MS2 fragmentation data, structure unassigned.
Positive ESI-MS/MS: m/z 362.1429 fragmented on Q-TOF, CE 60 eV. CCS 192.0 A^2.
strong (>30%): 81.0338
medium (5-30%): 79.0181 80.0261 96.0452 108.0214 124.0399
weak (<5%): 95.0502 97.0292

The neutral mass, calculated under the [M+H]+ assumption, is 362.1429 - 1.0073 = 361.1356 Da.
formula_candidates=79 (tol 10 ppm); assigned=C19H23NO4S; error=+2.3 ppm; rdbe=9
Annotated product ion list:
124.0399 C6H6NO2+, loss of C13H18O2S
108.0214 C6H4O2+, loss of C13H20NO2S
96.0452 C5H6NO+, loss of C14H18O3S
81.0338 C5H5O+, loss of C14H19NO3S
79.0181 C5H3O+, loss of C14H21NO3S
Likely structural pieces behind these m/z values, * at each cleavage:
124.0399 *Cc1ccc(C(=O)N*)o1
108.0214 *Cc1ccc(C(*)=O)o1
81.0338 *Cc1ccc(*)o1
79.0181 *Cc1ccc(*)o1
Everything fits O=C(NC1CCCCCC1)c1ccc(CS(=O)(=O)c2ccccc2)o1, a C19H23NO4S molecule.
Isomers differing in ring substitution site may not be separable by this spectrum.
